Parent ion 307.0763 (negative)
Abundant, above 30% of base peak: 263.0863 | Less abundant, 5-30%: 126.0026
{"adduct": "[M-H]-", "formula": "C14H16N2O4S", "neutral_losses": "CO2 (carbon dioxide) to 263.0863", "groups": "carboxylic acid; amide; lactam; thiophene", "smiles": "CC1CC1N1CC(NC(=O)c2ccc(C(=O)O)s2)CC1=O", "instrument": "Bruker timsTOF Pro 2", "collision_energy": "20 eV", "ccs": "194.1"}
